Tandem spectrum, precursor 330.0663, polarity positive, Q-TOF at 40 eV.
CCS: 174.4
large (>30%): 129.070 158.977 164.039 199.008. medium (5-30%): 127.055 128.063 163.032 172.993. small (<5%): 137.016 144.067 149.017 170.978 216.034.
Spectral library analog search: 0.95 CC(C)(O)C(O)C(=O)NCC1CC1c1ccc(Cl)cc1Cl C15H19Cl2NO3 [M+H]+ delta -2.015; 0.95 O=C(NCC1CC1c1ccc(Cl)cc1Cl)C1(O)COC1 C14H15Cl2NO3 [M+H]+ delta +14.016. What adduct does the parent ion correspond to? [M+H]+. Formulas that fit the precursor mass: C15H17Cl2NO3 (+1.4 ppm), C11H10ClF2N7O (-4.0 ppm), C8H14Cl2FN7O2 (+6.1 ppm), C11H17F2NO4S2 (+7.0 ppm), C8H11ClF3N7O2 (-7.5 ppm); 84 CHNOPSFCl formulas within 10 ppm. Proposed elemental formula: C15H17Cl2NO3. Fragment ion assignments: 199.008 C10H9Cl2+; 164.039 C10H9Cl+; 163.032 C10H8Cl+; 158.977 C7H5Cl2+; 129.070 C10H9+. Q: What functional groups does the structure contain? amide, alcohol, benzene ring, aryl chloride. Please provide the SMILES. O=C(NCC1CC1c1ccc(Cl)cc1Cl)C1(O)CCOC1.
